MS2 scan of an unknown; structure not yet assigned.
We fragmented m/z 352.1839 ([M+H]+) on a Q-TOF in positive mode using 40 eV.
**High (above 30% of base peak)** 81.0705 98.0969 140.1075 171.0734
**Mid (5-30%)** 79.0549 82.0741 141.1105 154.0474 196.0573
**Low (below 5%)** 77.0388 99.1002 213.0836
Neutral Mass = 351.1758
Precursor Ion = C18H24F2N3O2+
Fragments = 196.0573 C10H8F2NO+, 171.0734 C8H9F2N2+, 140.1075 C8H14NO+, 98.0969 C6H12N+, 81.0705 C6H9+
Formula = C18H23F2N3O2
Rdbe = 8
Smiles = CC(=O)NC1CCC(NC2CC(=O)N(c3c(F)cccc3F)C2)CC1
